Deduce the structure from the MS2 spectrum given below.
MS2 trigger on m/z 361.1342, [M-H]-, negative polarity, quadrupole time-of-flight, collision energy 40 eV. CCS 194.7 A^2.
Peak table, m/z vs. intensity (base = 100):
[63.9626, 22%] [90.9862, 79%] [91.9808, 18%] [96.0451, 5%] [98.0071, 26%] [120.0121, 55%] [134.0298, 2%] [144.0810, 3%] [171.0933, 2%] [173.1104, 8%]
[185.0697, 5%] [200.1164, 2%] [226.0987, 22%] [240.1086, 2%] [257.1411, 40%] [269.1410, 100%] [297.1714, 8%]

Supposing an [M-H]- ion, M works out to 361.1342 + 1.0073 = 362.1415 Da.
Only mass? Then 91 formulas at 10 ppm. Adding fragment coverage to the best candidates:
C9H24ClFN8O2S -0.2 ppm, 98%
C17H22N4O3S +0.6 ppm, 100%
C13H26F3N2O2PS +2.8 ppm, 99%
C11H23N8O2PS +3.4 ppm, 100%
C15H27N2O4PS -4.0 ppm, 100%
Rather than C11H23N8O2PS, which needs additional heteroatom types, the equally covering C17H22N4O3S is selected (+0.6 ppm, RDBE 9).
Working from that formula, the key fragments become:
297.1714 C17H21N4O-, loss of sulfur dioxide (O2S)
269.1410 C15H17N4O-, loss of C2H4O2S
257.1411 C14H17N4O-, loss of C3H4O2S
226.0987 C13H12N3O-, loss of C4H9NO2S
120.0121 C3H6NO2S-, loss of C14H15N3O
96.0451 C5H6NO-, loss of C12H15N3O2S
91.9808 CH2NO2S-, loss of C16H19N3O
90.9862 C2H3O2S-, loss of C15H18N4O
63.9626 O2S-, loss of C17H21N4O
Which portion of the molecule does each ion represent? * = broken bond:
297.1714 *CCCN(*)CC(=O)Nc1cnn(-c2cc(C)ccc2C)c1C
269.1410 *CN(*)CC(=O)Nc1cnn(-c2cc(C)ccc2C)c1C
257.1411 *N(*)CC(=O)Nc1cnn(-c2cc(C)ccc2C)c1C
226.0987 *C(=O)Nc1cnn(-c2cc(C)ccc2C)c1C
Our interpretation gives N-[1-(2,5-dimethylphenyl)-5-methyl-1H-pyrazol-4-yl]-2-(1,1-dioxo-1lambda6,2-thiazolidin-2-yl)acetamide (C17H22N4O3S): Cc1ccc(C)c(-n2ncc(NC(=O)CN3CCCS3(=O)=O)c2C)c1
